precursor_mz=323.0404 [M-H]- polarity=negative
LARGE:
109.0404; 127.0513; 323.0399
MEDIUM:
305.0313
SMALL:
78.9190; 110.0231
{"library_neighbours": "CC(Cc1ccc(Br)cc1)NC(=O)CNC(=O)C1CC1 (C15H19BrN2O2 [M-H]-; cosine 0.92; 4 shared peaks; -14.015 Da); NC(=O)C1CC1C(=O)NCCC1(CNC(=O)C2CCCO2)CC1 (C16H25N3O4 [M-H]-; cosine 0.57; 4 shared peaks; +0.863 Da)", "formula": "C14H17BrN2O2", "fragments": "305.0313 C14H14BrN2O-, 127.0513 C5H7N2O2-, 109.0404 C5H5N2O-", "neutral_losses": "H2O (water) to 305.0313", "diagnostic_ions": "78.9190 = bromide", "smiles": "CC(CNC(=O)C1CC1C(N)=O)c1ccc(Br)cc1", "instrument": "Bruker timsTOF Pro 2", "collision_energy": "20 eV", "ccs": "172.8"}
